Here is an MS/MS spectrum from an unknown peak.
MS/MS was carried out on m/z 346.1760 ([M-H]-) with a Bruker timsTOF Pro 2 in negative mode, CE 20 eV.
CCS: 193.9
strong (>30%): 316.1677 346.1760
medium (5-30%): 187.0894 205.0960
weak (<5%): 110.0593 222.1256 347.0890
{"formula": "C18H25N3O4", "groups": "amide, alcohol", "smiles": "O=C(CC1=CCOCC1)NCC1CC(c2nc(C3CC3)no2)CC1O"}
